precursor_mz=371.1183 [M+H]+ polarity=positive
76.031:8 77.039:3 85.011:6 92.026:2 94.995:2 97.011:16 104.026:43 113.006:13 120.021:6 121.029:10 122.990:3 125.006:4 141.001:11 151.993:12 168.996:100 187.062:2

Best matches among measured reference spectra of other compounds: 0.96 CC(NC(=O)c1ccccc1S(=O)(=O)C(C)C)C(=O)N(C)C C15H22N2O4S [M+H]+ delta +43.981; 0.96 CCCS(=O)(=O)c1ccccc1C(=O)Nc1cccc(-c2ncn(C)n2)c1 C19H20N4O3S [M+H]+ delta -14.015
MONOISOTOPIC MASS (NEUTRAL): 370.1100
So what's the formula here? C18H18N4O3S
Any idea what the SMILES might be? CCCS(=O)(=O)c1ccccc1C(=O)Nc1cccc(-c2nnc[nH]2)c1
Instrument: Bruker timsTOF Pro 2
Collision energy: 60 eV
CCS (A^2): 181.0
